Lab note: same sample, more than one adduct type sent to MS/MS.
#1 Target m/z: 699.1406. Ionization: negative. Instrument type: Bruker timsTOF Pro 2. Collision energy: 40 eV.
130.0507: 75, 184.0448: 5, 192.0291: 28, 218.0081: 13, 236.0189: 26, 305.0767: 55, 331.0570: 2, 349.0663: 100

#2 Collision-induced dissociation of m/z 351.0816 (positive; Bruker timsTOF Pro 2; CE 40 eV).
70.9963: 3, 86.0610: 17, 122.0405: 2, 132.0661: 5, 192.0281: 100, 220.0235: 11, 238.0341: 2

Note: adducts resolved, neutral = 350.0739 from 699.1406 as [2M-H]-; 350.0743 from 351.0816 as [M+H]+.
Chemical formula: C16H15FN2O4S
Assigned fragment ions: from the [2M-H]- precursor, 349.0663 C16H14FN2O4S-, 305.0767 C15H14FN2O2S-, 218.0081 C11H5FNOS-, 192.0291 C10H7FNS-
What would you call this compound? 4-{2-[2-(3-fluorophenyl)-1,3-thiazol-4-yl]acetyl}morpholine-3-carboxylic acid
Putative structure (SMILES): O=C(O)C1COCCN1C(=O)Cc1csc(-c2cccc(F)c2)n1
